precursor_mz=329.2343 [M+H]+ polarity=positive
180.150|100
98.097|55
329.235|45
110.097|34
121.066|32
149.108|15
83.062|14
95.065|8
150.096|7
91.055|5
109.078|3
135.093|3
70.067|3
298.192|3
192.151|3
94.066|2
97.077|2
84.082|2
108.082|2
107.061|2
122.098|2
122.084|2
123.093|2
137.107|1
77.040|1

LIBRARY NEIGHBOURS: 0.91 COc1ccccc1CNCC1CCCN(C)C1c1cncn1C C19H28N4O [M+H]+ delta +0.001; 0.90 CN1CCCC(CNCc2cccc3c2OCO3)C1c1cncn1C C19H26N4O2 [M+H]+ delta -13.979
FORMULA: C19H28N4O
DIAGNOSTIC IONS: 91.055 = benzyl/tropylium
SMILES: COc1cccc(CNCC2CCCN(C)C2c2cncn2C)c1
INSTRUMENT: Bruker timsTOF Pro 2
COLLISION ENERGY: stepped 20/40/60 eV
CCS: 175.6
